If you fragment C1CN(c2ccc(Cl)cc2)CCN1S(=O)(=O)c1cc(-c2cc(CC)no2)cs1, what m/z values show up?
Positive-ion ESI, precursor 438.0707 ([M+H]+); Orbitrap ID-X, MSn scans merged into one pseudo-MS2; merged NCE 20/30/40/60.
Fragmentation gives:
91.054;7 118.065;20[C8H8N+] 119.073;12[C8H9N+] 138.010;15[C7H5ClN+] 139.018;14 154.042;100[C8H9ClN+] 196.076;47 438.070;21[C19H21ClN3O3S2+]
